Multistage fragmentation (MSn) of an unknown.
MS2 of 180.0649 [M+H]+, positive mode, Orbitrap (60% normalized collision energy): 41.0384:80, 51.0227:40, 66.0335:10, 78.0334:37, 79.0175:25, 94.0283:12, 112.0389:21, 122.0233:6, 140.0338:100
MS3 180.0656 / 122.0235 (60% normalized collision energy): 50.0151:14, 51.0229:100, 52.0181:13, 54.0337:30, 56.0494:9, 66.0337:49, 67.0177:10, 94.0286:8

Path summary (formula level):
C9H10NO3+, minus C3H6O gives C6H4NO2+
Which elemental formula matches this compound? C9H9NO3. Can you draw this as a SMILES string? C(=O)(O)c1ccc(=O)n(C2CC2)c1.
